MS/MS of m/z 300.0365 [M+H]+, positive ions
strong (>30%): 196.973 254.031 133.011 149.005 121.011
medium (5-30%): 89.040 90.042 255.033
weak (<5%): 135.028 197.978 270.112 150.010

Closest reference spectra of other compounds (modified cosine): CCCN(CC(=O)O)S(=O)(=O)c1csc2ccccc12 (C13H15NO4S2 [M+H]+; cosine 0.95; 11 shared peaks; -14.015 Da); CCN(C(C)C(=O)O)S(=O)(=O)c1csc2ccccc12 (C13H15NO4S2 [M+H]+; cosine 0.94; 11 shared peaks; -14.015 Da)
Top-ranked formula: C12H13NO4S2
Neutral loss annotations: CH2O2 (formic acid (or H2O + CO)) to 254.031
Substructure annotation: carboxylic acid; sulfonamide; benzene ring; thiophene
Putative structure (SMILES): CC(C(=O)O)N(C)S(=O)(=O)c1csc2ccccc12
MS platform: Bruker timsTOF Pro 2
Which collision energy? 20/40/60 eV combined
Collision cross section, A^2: 157.9
